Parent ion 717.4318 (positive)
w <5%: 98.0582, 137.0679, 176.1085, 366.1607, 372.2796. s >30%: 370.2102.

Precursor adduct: [2M+Na]+
What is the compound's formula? C19H29N3O3
Q: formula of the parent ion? C38H58N6NaO6+
Structure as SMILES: CC(CCc1ccc(OC(C)C)cc1)NC(=O)N1CCC(C(N)=O)C1
Which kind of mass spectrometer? Bruker timsTOF Pro 2
Collision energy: stepped 20/40/60 eV
Collision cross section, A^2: 265.1
